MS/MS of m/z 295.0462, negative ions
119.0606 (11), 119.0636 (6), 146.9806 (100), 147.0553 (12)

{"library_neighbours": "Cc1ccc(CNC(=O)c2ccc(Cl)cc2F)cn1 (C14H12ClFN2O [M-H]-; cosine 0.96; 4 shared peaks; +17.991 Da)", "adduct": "[M-H]-", "candidate_formulas": "C9H17ClN4OS2 (+0.8 ppm), C14H11ClF2N2O (+2.3 ppm), C17H10ClFN2 (+6.2 ppm), C17H12O3S (+9.3 ppm); 58 CHNOPSFCl formulas within 10 ppm", "formula": "C14H11ClF2N2O", "fragments": "147.0553 C8H7N2O-, 146.9806 C6H2ClF2-, 119.0606 C7H7N2-", "smiles": "Cc1ccc(CNC(=O)c2cc(F)c(F)cc2Cl)cn1", "instrument": "Bruker timsTOF Pro 2", "collision_energy": "20 eV", "ccs": "164.9"}
